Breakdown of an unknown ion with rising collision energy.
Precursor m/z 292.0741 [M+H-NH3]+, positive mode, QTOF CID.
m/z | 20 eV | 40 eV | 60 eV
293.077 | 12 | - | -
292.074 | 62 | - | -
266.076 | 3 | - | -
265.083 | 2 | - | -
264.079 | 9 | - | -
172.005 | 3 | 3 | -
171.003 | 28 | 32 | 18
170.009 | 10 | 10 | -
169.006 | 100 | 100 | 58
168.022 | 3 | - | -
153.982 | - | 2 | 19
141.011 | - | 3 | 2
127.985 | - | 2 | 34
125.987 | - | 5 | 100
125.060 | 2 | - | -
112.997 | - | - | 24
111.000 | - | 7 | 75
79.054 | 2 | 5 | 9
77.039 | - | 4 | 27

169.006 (C8H6ClO2+) rules the low-energy spectrum, and 125.987 (C6H3ClO+) rules the high-energy one.
Formula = C15H17ClN2O3
Smiles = COc1cc(Cl)ccc1C(=O)N1C2CCC1(C(N)=O)CC2
Name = 7-(4-chloro-2-methoxybenzoyl)-7-azabicyclo[2.2.1]heptane-1-carboxamide
